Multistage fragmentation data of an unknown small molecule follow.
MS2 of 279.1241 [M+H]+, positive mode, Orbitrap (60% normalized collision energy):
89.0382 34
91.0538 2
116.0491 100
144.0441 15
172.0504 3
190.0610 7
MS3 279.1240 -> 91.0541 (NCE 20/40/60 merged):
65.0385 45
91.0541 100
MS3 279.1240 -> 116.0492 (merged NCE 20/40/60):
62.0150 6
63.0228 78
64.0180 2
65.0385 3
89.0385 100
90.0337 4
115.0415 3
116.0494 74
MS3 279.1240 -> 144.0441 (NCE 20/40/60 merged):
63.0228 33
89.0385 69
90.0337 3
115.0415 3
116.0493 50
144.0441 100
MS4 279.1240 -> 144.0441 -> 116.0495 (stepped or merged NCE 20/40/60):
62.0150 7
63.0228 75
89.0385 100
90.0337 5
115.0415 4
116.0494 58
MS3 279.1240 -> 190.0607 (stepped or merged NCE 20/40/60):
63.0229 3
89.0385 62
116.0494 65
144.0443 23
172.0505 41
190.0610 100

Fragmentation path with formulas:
C16H15N4O+ -(C9H8N4O)-> C7H7+
C16H15N4O+ -(C8H9N3O)-> C8H6N+
Formula	C16H14N4O
Smiles	n1ccc(-c2cc(C(=O)NCc3ccccc3)[nH]n2)cc1
